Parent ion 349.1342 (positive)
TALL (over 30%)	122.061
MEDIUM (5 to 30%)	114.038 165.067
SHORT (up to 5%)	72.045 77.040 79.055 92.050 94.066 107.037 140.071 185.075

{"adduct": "[M+K]+", "neutral_mass": "310.1715", "formula": "C16H26N2O2S", "precursor_ion": "C16H26KN2O2S+", "fragments": "122.061 C7H8NO+, 114.038 C5H8NS+, 72.045 C3H6NO+", "rdbe": "5", "groups": "amide; alcohol; thiazole", "smiles": "Cc1sc(CC(=O)NC2CCC(CO)CC2)nc1C(C)C", "instrument": "Bruker timsTOF Pro 2", "collision_energy": "40 eV", "ccs": "175.6"}
